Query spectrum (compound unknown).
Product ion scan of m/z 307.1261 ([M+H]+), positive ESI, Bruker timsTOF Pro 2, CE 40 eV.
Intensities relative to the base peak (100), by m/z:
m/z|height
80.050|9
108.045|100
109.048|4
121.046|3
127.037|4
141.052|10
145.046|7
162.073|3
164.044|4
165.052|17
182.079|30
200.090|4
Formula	C16H16F2N2O2
Smiles	Fc1ccc(F)cc1C1CC(O)CN1C(=O)c1[nH]ccc1C
